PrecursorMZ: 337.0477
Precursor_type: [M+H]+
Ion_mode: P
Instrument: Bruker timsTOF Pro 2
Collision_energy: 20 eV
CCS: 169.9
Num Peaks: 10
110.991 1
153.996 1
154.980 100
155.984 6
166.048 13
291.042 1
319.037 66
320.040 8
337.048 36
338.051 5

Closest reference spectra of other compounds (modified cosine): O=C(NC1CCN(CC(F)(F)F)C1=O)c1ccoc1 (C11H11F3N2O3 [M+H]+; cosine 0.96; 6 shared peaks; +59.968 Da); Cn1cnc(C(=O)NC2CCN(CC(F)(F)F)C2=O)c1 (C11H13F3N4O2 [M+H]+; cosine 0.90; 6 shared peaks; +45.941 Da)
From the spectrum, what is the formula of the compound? C12H11F3N2O4S
Key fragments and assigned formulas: 319.037 C12H10F3N2O3S+; 166.048 C6H7F3NO+
Name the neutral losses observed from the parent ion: H2O (water) to 319.037
Note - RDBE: 7
Chemical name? 5-{[2-oxo-1-(2,2,2-trifluoroethyl)pyrrolidin-3-yl]carbamoyl}thiophene-2-carboxylic acid
Give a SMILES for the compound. O=C(O)c1ccc(C(=O)NC2CCN(CC(F)(F)F)C2=O)s1
